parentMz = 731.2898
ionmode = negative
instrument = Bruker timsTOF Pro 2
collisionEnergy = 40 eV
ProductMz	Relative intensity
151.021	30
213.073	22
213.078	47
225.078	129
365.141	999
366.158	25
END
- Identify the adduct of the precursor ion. [2M-H]-
- Elemental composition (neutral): C20H19FN4O2
- Structural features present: amide, methoxy, benzene ring, aryl fluoride
- Tentative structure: COc1ccc(F)cc1CC(=O)Nc1cccc(-c2nc(C3CC3)n[nH]2)c1
- Name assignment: N-[3-(3-cyclopropyl-1H-1,2,4-triazol-5-yl)phenyl]-2-(5-fluoro-2-methoxyphenyl)acetamide
